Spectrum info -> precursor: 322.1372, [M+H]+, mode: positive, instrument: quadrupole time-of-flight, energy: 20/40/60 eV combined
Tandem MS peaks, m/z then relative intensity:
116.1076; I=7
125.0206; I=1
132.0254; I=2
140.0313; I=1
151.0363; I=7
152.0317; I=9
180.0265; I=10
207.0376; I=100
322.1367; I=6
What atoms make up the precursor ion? C16H18F2N3O2+. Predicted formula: C16H17F2N3O2. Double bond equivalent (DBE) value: 9. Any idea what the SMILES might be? CC1COCCN(C(=O)c2c[nH]nc2-c2c(F)cccc2F)C1.
